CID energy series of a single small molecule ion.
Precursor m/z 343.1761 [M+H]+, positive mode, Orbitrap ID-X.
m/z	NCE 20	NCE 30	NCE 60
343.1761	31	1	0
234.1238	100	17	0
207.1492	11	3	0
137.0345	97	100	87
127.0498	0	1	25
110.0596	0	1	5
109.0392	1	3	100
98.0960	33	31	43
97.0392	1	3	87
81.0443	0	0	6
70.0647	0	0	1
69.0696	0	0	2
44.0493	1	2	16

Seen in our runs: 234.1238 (C12H16N3O2+) tops the low-energy scan, 109.0392 (C5H5N2O+) tops the high-energy scan.
Top-ranked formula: C18H22N4O3
In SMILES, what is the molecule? Cc1cccc(OCC2CCCN(C(=O)Cn3ncccc3=O)C2)n1
